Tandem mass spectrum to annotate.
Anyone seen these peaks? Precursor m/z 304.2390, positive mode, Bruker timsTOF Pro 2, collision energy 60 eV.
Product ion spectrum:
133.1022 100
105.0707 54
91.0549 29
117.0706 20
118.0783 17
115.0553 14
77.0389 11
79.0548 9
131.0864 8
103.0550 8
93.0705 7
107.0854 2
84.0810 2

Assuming [M+H]+, what neutral mass results? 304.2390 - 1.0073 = 303.2317 Da.
Got 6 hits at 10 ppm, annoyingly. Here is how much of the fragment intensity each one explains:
C15H30FN3O2 -1.6 ppm, 7%
C18H29N3O +2.2 ppm, 99%
C16H34NO2P -3.3 ppm, 7%
C11H26FN9 +7.3 ppm, 13%
The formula C18H29N3O best accounts for the observed fragments, at +2.2 ppm and RDBE 6.
Interpretation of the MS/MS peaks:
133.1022 C10H13+, loss of C8H17N3O
118.0783 C9H10+, loss of C9H20N3O
117.0706 C9H9+, loss of C9H21N3O
115.0553 C9H7+, loss of C9H23N3O
105.0707 C8H9+, loss of C10H21N3O
91.0549 C7H7+, loss of C11H23N3O; benzyl/tropylium
77.0389 C6H5+, loss of C12H25N3O; phenyl
Final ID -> Cc1cc(C)c(CNC(=O)N2CCC(CN(C)C)C2)c(C)c1 | C18H29N3O
